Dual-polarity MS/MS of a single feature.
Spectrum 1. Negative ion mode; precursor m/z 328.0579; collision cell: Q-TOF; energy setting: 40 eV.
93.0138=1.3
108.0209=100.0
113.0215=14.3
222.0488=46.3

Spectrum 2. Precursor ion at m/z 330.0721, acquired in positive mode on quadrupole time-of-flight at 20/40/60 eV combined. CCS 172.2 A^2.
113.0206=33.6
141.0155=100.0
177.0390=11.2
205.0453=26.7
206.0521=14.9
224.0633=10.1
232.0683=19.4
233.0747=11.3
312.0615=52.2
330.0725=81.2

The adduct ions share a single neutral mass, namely 329.0652 from 328.0579 as [M-H]-; 329.0648 from 330.0721 as [M+H]+.
Question: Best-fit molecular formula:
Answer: C13H13F2N3O3S
Question: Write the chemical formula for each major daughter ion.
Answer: from the [M+H]+ precursor, 312.0615 C13H12F2N3O2S+; 232.0683 C12H8F2N3+; 206.0521 C10H6F2N3+; 141.0155 C7H3F2O+; 113.0206 C6H3F2+
Question: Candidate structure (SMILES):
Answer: CS(=O)(=O)CCn1ccc(NC(=O)c2ccc(F)c(F)c2)n1
